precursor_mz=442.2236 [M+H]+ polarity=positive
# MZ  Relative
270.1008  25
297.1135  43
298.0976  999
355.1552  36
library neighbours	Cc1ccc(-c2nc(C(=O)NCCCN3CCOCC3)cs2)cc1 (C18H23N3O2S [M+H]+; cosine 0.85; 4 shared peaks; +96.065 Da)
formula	C26H27N5O2
rdbe	16
smiles	c1cccc(-c2[nH]nc3nc(-c4ccccc4)cc(C(=O)NCCCN4CCOCC4)c23)c1
name	N-[3-(MORPHOLIN-4-YL)PROPYL]-3,6-DIPHENYL-2H-PYRAZOLO[3,4-B]PYRIDINE-4-CARBOXAMIDE
instrument	Orbitrap ID-X
collision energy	60% (normalized)
